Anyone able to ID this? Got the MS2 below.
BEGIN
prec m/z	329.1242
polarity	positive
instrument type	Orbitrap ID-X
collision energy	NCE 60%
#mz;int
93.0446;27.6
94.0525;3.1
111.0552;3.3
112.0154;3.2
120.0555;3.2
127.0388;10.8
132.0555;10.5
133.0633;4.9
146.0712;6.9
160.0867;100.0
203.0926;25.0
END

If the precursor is [M+H]+, then M = 329.1242 - 1.0073 = 328.1169 Da.
29 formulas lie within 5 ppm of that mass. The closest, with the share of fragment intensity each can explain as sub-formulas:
C16H16N4O4 -0.7 ppm, 100%
C10H17N8O3P +2.4 ppm, 100%
C13H17FN4O5 -4.2 ppm, 100%
Tied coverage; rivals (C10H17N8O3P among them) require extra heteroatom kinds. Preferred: C16H16N4O4, -0.7 ppm, RDBE 11.
Here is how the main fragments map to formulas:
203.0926 C10H11N4O+, loss of C6H6O3
160.0867 C9H10N3+, loss of C7H7NO4
146.0712 C8H8N3+, loss of C8H9NO4
132.0555 C7H6N3+, loss of C9H11NO4
127.0388 C6H7O3+, loss of C10H10N4O
Substructure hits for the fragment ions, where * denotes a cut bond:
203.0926 *C(=O)NCCCc1nnc2ccccn12
160.0867 *CCCc1nnc2ccccn12
146.0712 *CCc1nnc2ccccn12
132.0555 *Cc1nnc2ccccn12
Note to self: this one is COc1coc(C(=O)NCCCc2nnc3ccccn23)cc1=O, C16H16N4O4.
